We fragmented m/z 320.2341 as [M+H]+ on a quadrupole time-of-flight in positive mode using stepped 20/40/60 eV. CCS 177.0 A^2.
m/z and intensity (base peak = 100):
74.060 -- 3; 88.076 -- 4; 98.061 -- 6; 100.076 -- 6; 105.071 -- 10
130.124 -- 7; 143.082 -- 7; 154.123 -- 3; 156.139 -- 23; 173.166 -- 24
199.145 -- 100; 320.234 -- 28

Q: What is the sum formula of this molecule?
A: C18H29N3O2
Q: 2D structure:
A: CC(C)CN1CCOC(CNC(=O)NCCc2ccccc2)C1
